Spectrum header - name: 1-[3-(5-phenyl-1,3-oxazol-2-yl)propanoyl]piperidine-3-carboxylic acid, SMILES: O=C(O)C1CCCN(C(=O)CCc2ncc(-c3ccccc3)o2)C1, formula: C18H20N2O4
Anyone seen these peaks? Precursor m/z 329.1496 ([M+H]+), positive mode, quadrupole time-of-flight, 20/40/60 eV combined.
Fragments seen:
  200.072(100.0%) "C12H10NO2+"
  158.061(57.6%) "C10H8NO+"
  103.055(56.5%)
  329.150(48.5%) "C18H21N2O4+"
  117.071(4.7%)
  172.076(4.3%) "C11H10NO+"
  105.034(3.8%) "C7H5O+"
  77.039(2.7%) "C6H5+"
CCS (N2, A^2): 178.0
